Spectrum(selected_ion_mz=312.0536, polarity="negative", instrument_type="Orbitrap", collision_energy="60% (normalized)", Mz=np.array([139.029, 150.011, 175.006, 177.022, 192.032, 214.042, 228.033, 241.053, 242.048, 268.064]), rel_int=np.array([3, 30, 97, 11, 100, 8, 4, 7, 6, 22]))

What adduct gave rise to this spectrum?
[M-H]-
Elemental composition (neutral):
C16H12ClN3O2
Top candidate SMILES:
Nc1c(-c2ccc(Cl)cc2)cnn1-c1ccc(C(=O)O)cc1
